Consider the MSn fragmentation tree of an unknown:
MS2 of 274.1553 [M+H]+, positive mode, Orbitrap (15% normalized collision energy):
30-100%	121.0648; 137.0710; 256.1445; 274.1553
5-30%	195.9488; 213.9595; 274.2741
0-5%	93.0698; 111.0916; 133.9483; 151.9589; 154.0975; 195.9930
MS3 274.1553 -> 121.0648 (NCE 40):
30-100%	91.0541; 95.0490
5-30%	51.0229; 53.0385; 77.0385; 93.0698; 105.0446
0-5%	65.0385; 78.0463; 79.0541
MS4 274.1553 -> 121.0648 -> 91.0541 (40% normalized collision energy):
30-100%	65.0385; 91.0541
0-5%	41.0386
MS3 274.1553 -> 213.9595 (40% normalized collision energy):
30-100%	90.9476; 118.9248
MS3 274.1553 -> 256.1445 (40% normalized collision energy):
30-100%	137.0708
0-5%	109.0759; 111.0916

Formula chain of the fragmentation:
C15H20N3O2+ -(C7H11N3O)-> C8H9O+ -(CH2O)-> C7H7+
C15H20N3O2+ -(H2O)-> C15H18N3O+
{"formula": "C15H19N3O2", "smiles": "C(NC(=O)c1cn(C)nc1CC)c1ccc(CO)cc1"}
